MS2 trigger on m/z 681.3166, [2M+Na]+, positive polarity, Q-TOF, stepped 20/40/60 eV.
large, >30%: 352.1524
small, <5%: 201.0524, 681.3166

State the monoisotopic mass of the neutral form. 329.1627. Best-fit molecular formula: C19H23NO4. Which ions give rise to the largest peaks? 352.1524 C19H23NNaO4+; 201.0524 C10H10NaO3+. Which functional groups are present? carboxylic acid, amide, benzene ring, pyrrolidine. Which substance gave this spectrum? 1-(3,4-dihydro-1H-2-benzopyran-1-carbonyl)-octahydro-1H-indole-2-carboxylic acid. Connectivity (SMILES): O=C(O)C1CC2CCCCC2N1C(=O)C1OCCc2ccccc21.
